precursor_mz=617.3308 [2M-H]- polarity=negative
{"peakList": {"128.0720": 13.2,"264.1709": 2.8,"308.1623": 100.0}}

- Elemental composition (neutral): C15H23N3O4
- What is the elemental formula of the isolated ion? C30H45N6O8-
- Top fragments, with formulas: 308.1623 C15H22N3O4-, 128.0720 C6H10NO2-
- Structural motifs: carboxylic acid, amide, pyrrolidine
- Structure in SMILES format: CC1(C(=O)O)CCN(C(=O)CCc2nc(C(C)(C)C)no2)C1
- Compound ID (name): 1-[3-(3-tert-butyl-1,2,4-oxadiazol-5-yl)propanoyl]-3-methylpyrrolidine-3-carboxylic acid
- Instrument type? Bruker timsTOF Pro 2
- Which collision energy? 20/40/60 eV combined
- Collision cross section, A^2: 254.1
